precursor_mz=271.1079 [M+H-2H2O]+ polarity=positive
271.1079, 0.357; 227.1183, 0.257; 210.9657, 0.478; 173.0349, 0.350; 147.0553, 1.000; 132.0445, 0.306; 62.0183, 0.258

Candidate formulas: C14H24FO2PS (-0.4 ppm), C15H18N2O5 (+0.6 ppm), C21H16F2 (-0.8 ppm), C15H24ClFOS (-0.9 ppm); 22 CHNOPSFCl formulas within 5 ppm. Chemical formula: C15H18N2O5. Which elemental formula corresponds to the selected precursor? C15H15N2O3+. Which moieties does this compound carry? carboxylic acid; amide; benzene ring. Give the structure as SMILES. O=C(O)CCCCCC(=O)NN=Cc1ccccc1C(=O)O. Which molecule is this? IDE1. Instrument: Orbitrap ID-X. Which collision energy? NCE 20.
